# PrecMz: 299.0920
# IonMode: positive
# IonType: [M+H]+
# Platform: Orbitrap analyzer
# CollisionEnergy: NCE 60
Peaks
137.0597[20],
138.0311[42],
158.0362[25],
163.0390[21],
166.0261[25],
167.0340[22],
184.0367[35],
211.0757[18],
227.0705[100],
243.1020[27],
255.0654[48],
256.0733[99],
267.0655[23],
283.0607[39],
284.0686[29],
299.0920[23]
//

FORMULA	C17H14O5
SMILES	COc1ccc(-c2coc3cc(OC)cc(O)c3c2=O)cc1
NAME	5-Hydroxy-4',7-dimethoxyisoflavone
